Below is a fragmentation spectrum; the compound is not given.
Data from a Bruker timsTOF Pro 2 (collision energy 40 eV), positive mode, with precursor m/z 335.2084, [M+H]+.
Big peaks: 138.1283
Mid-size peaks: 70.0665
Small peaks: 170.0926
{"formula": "C17H26N4O3", "smiles": "Cc1noc(COC2CN(C(=O)C3CCCN3C3CCCC3)C2)n1", "name": "5-({[1-(1-cyclopentylpyrrolidine-2-carbonyl)azetidin-3-yl]oxy}methyl)-3-methyl-1,2,4-oxadiazole"}
